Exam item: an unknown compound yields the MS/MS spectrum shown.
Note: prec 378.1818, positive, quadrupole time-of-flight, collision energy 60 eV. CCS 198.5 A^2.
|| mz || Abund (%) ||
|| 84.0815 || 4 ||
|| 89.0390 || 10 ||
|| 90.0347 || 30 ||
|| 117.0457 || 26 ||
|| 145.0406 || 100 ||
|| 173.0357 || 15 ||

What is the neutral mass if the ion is [M+H]+? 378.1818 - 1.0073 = 377.1745 Da.
Got 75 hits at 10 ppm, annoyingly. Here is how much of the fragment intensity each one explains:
C15H23N9OS -0.3 ppm, 100%
C19H24FN3O4 -1.5 ppm, 100%
C22H23N3O3 +1.5 ppm, 100%
Tie-break: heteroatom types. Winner C22H23N3O3 (+1.5 ppm, RDBE 13); runner-up C15H23N9OS needs more element kinds.
Product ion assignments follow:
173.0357 C9H5N2O2+, loss of C13H19NO
145.0406 C8H5N2O+, loss of C14H19NO2
117.0457 C7H5N2+, loss of C15H19NO3
90.0347 C6H4N+, loss of C16H20N2O3
89.0390 C7H5+, loss of C15H19N3O3
Record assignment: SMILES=Cc1ccc(OC2CCN(C(=O)c3n[nH]c4ccccc4c3=O)CC2)cc1C; formula=C22H23N3O3
